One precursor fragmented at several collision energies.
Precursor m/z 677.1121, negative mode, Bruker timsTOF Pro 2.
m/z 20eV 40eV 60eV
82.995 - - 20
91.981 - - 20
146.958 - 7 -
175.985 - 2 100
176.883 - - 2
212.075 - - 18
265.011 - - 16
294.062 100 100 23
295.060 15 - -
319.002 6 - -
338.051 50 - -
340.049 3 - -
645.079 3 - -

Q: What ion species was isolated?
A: [2M-H]-
Q: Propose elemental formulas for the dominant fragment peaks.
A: 212.075 C10H14NO2S-, 175.985 C5H6NO2S2-, 91.981 CH2NO2S-, 82.995 C4H3S-
Q: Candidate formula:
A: C15H17NO4S2
Q: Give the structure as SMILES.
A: Cc1ccccc1C(C)N(C)S(=O)(=O)c1csc(C(=O)O)c1
Q: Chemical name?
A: 4-{methyl[(1R)-1-(2-methylphenyl)ethyl]sulfamoyl}thiophene-2-carboxylic acid
